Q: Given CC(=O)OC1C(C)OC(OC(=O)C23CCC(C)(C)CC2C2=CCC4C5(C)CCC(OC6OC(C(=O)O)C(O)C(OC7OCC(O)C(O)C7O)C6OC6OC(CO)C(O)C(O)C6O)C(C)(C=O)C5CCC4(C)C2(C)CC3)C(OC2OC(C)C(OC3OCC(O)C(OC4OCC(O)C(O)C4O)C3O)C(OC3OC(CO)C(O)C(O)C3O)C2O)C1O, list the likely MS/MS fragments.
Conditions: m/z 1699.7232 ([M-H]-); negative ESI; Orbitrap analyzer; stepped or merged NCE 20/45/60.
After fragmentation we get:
big peaks (>30%): m/z 71.0135, 113.0241, 85.0292, 89.0241, 469.3317, 99.0087
